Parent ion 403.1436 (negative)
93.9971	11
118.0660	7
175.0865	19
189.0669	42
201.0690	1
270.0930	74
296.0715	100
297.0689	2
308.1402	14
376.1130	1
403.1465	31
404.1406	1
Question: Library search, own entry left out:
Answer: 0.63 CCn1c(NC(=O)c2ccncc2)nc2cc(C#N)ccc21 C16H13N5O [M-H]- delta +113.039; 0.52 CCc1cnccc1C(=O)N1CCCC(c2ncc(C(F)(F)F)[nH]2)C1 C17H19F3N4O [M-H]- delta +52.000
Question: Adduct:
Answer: [M-H]-
Question: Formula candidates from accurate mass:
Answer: C16H28ClF3N2O2S (-0.8 ppm), C19H24N4O4S (-2.4 ppm), C14H30ClFN4O2S2 (+6.4 ppm), C9H22ClF5N8O2 (+8.5 ppm); 152 CHNOPSFCl formulas within 10 ppm
Question: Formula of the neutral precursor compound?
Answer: C19H24N4O4S
Question: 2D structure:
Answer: c1(CS(=O)(=O)NC)ccc(CNC(=O)CNC(=O)NCc2ccccc2)cc1
Question: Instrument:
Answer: Bruker timsTOF Pro 2
Question: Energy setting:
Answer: 20 eV
Question: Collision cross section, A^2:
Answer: 186.7
